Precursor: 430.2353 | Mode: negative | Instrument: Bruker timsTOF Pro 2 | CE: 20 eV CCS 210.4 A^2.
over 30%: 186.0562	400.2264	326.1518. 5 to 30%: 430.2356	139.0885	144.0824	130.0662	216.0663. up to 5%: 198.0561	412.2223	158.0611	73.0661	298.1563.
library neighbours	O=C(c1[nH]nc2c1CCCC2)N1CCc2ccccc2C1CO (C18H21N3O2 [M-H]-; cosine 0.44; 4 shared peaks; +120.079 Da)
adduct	[M-H]-
candidate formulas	C17H39Cl2N5O3 (-1.0 ppm), C23H33N3O5 (+1.3 ppm), C23H34ClN5O (-6.1 ppm); 82 CHNOPSFCl formulas within 10 ppm
formula	C23H33N3O5
rdbe	9
smiles	CC(C)(C)OC(=O)N1CCCCC1CNC(=O)C(=O)N1CCc2ccccc2C1CO
